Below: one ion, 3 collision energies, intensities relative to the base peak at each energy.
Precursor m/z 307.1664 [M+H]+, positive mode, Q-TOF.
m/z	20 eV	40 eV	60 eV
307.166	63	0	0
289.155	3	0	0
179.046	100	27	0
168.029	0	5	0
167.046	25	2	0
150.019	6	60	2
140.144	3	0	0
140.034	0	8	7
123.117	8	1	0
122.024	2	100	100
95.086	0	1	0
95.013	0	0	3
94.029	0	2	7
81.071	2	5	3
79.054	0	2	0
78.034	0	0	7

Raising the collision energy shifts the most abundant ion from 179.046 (C8H7N2O3+) to 122.024 (C6H4NO2+).
1. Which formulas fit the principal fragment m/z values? 179.046 C8H7N2O3+; 167.046 C7H7N2O3+; 150.019 C7H4NO3+; 122.024 C6H4NO2+
2. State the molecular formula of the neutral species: C16H22N2O4
3. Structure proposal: CC(C)(CNC(=O)c1ccc(C(=O)O)cn1)C1CCCCO1
4. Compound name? 6-{[2-methyl-2-(oxan-2-yl)propyl]carbamoyl}pyridine-3-carboxylic acid
